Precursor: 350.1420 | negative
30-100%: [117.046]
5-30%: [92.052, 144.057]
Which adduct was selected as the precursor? [M-H]-. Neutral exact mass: 351.1495. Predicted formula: C19H18FN5O. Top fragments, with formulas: 117.046 C7H5N2-. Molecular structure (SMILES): O=C(Nc1c(F)cccc1N1CCCC1)c1ncn(-c2ccccc2)n1. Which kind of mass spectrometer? Bruker timsTOF Pro 2. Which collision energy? 60 eV. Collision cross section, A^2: 190.5.
